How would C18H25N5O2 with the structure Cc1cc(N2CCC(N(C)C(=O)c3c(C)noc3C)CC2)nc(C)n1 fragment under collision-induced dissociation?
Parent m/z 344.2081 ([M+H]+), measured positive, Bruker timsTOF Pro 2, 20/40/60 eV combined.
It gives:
minor: m/z 109.0759 [C6H9N2+],148.0877 [C8H10N3+],149.0978,150.1034 [C8H12N3+],219.1607 [C12H19N4+],221.1768 [C12H21N4+]
moderate: m/z 82.0291 [C4H4NO+],107.0611 [C6H7N2+],108.0684 [C6H8N2+],124.0402 [C6H6NO2+],162.1033 [C9H12N3+],190.1347 [C11H16N3+]
major: m/z 136.0879 [C7H10N3+],344.2089 [C18H26N5O2+]
